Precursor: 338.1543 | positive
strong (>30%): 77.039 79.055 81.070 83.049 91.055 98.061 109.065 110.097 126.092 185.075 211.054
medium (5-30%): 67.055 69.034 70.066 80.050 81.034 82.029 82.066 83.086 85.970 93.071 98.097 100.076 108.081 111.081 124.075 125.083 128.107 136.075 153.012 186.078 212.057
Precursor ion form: [M+H]+. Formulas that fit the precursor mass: C15H28ClNO3S (-2.4 ppm), C16H23N3O3S (+3.0 ppm), C14H25FNO5P (+4.7 ppm), C19H19F4N (+4.9 ppm), C21H23NOS (-8.9 ppm); 46 CHNOPSFCl formulas within 10 ppm. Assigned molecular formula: C16H23N3O3S. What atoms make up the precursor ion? C16H24N3O3S+. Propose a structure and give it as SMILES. O=C(Nc1ncc(C2CCOCC2)s1)N1CCCC12CCOC2. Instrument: Bruker timsTOF Pro 2. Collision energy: 60 eV. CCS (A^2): 181.2.
